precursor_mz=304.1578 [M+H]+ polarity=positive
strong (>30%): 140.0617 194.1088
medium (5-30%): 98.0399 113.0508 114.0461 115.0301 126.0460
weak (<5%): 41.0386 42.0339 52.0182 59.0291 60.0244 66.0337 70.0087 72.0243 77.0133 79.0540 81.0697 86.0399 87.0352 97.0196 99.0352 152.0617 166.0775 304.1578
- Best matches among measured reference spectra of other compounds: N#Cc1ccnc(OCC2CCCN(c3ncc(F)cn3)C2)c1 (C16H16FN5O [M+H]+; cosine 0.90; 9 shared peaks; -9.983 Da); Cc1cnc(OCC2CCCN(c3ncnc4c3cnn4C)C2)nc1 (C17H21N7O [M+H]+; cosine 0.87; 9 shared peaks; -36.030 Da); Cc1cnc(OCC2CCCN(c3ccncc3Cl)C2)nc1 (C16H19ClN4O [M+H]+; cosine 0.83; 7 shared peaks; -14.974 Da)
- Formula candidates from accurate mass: C7H20ClF2N9 (+2.3 ppm), C14H23ClFN3O (-2.8 ppm), C15H18FN5O (+3.2 ppm), C15H21N5S (-4.1 ppm), C9H20F3N5O3 (-4.3 ppm); 11 CHNOPSFCl formulas within 5 ppm
- Formula: C15H18FN5O
- Major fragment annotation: 194.1088 C10H13FN3+; 140.0617 C6H7FN3+; 126.0460 C5H5FN3+; 114.0461 C4H5FN3+; 99.0352 C4H4FN2+; 77.0133 C4HN2+
- SMILES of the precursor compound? Cc1cnc(OCC2CCCN(c3ncc(F)cn3)C2)nc1
- Which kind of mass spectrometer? Orbitrap ID-X, MSn scans merged into one pseudo-MS2
- Which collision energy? NCE 15/20/40/60 merged
